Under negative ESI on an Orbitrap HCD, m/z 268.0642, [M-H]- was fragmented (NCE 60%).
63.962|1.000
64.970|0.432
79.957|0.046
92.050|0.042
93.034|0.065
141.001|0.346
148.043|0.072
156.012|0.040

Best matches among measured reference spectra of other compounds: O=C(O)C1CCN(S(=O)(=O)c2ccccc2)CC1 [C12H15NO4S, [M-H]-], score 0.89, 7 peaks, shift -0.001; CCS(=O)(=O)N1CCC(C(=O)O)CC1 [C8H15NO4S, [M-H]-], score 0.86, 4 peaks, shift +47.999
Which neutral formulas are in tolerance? C15H12ClN3 (-1.9 ppm), C13H16FNS2 (+2.4 ppm), C12H15NO4S (-2.6 ppm); 9 CHNOPSFCl formulas within 5 ppm
Top-ranked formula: C12H15NO4S
Precursor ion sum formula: C12H14NO4S-
Q: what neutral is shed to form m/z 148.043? C7H4O2
SMILES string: O=C(O)c1ccccc1S(=O)(=O)N1CCCCC1
